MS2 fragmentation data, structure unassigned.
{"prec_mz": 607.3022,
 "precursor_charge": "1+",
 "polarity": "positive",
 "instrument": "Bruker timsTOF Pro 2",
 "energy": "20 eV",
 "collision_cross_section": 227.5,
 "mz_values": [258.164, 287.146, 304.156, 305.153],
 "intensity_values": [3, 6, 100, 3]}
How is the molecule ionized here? [2M+H]+
Candidate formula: C17H21NO4
Identify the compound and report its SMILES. COCC1(C(=O)O)CCCN(C(=O)C2Cc3ccccc32)C1
